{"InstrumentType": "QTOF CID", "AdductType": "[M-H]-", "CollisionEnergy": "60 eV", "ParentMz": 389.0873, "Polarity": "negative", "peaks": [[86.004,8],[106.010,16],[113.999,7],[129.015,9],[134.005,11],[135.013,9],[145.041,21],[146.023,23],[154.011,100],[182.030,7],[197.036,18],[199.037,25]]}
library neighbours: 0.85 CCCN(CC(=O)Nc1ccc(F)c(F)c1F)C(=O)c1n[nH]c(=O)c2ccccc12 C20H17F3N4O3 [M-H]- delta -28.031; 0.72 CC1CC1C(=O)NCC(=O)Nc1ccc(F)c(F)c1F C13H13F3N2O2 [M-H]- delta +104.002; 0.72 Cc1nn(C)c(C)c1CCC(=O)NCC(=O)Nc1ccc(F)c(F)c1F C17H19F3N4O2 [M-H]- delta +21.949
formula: C18H13F3N4O3
fragments: 182.030 C8H4F2N2O-, 154.011 C7H2F2NO-, 146.023 C6H3F3N-, 145.041 C8H5N2O-, 134.005 C7HFNO-, 106.010 C6HFN-
rdbe: 13
groups: amide, benzene ring, aryl fluoride
name: 2-[N-methyl-1-(4-oxo-3,4-dihydrophthalazin-1-yl)formamido]-N-(2,3,4-trifluorophenyl)acetamide
smiles: CN(CC(=O)Nc1ccc(F)c(F)c1F)C(=O)c1n[nH]c(=O)c2ccccc12
